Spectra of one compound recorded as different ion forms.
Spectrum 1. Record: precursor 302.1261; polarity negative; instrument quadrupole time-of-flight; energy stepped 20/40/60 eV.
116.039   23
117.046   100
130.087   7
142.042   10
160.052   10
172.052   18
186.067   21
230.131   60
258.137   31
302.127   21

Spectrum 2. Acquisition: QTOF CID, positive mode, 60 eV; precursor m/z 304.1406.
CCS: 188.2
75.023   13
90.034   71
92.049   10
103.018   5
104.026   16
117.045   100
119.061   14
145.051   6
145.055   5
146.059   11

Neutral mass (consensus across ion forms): 303.1334 from 302.1261 as [M-H]-; 303.1333 from 304.1406 as [M+H]+
Molecular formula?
C14H17N5O3
Which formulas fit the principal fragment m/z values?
from the [M+H]+ precursor, 146.059 C9H8NO+; 145.051 C7H5N4+; 92.049 C6H6N+; 90.034 C6H4N+; 75.023 C6H3+
Tentative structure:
CC(C)CC(NC(=O)c1ccc(-n2cnnn2)cc1)C(=O)O
Exam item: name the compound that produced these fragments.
(2S)-4-methyl-2-{[4-(1H-1,2,3,4-tetrazol-1-yl)phenyl]formamido}pentanoic acid
